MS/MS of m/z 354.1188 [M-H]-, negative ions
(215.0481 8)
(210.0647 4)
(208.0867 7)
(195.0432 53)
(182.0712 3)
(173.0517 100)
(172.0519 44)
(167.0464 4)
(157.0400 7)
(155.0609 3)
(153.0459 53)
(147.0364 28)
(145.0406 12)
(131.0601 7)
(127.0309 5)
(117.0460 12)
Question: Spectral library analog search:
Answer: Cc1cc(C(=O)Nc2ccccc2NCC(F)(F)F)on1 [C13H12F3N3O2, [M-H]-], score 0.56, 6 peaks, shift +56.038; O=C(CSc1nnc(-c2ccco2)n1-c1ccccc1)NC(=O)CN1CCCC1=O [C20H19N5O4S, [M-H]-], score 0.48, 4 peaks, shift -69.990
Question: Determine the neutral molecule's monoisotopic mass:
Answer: 355.1256
Question: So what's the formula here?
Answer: C15H16F3N5O2
Question: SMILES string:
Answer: O=C(Nc1ccccc1NCC(F)(F)F)c1cn(C2CCOC2)nn1
Question: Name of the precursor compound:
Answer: 1-(oxolan-3-yl)-N-{2-[(2,2,2-trifluoroethyl)amino]phenyl}-1H-1,2,3-triazole-4-carboxamide
Question: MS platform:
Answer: Bruker timsTOF Pro 2
Question: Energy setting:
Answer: 40 eV
Question: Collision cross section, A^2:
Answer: 186.0
